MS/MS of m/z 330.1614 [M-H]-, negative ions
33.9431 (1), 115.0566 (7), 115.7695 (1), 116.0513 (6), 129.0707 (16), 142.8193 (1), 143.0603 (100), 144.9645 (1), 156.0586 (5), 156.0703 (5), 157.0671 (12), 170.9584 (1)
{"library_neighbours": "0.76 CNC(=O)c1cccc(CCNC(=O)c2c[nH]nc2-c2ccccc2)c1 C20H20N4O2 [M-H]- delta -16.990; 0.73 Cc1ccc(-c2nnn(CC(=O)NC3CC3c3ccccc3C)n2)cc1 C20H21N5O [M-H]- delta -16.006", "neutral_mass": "331.1685", "formula": "C21H21N3O", "groups": "amide, benzene ring, imidazole", "smiles": "Cc1ccccc1C1CC1C(=O)NCc1ncc(-c2ccccc2)[nH]1", "name": "2-(2-methylphenyl)-N-[(5-phenyl-1H-imidazol-2-yl)methyl]cyclopropane-1-carboxamide", "instrument": "Bruker timsTOF Pro 2", "collision_energy": "60 eV", "ccs": "190.9"}
